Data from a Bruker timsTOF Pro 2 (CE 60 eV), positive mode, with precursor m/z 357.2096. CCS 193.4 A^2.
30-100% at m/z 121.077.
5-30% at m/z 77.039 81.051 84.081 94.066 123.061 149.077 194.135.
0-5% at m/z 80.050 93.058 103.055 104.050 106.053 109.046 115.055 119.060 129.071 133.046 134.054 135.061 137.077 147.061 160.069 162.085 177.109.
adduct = [M+H]+
formula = C20H25FN4O
smiles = Cc1cc(F)ccc1C1CCN(C(=O)NC2CCc3cn[nH]c3C2)CC1
